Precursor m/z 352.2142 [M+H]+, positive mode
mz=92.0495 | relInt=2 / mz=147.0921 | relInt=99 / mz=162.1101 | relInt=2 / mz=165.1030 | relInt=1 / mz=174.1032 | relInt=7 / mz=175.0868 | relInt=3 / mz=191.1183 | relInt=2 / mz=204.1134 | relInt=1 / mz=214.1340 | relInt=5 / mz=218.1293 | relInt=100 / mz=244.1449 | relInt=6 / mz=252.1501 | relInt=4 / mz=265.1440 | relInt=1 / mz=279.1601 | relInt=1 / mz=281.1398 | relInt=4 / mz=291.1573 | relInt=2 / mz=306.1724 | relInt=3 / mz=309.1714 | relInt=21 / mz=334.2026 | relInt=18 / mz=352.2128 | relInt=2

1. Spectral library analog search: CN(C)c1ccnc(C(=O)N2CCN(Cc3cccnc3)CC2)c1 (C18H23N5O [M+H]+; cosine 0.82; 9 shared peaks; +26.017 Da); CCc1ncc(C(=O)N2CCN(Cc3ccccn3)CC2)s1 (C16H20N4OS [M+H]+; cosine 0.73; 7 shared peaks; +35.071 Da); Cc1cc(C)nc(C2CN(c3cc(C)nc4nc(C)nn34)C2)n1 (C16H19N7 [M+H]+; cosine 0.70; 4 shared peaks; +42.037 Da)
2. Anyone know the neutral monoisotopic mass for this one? 351.2059
3. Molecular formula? C20H25N5O
4. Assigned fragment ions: 334.2026 C20H24N5+; 309.1714 C18H21N4O+; 218.1293 C12H16N3O+; 174.1032 C10H12N3+; 147.0921 C9H11N2+
5. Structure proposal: O=C(c1cc(N2CCCC2)ccn1)N1CCN(Cc2ccncc2)CC1
6. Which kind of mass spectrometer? Bruker timsTOF Pro 2
7. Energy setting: 40 eV
8. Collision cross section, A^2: 194.8
